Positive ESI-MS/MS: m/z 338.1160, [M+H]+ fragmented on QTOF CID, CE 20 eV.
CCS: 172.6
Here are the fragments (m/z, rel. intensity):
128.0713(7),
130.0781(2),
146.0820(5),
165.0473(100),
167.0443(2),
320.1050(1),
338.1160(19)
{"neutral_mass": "337.1081", "formula": "C17H20ClNO4", "fragments": "165.0473 C10H10Cl+, 146.0820 C6H12NO3+, 128.0713 C6H10NO2+", "groups": "carboxylic acid, amide, benzene ring, morpholine, aryl chloride", "name": "2-{4-[1-(3-chlorophenyl)cyclobutanecarbonyl]morpholin-2-yl}acetic acid", "smiles": "C(=O)(N1CCOC(CC(=O)O)C1)C1(c2cccc(Cl)c2)CCC1"}
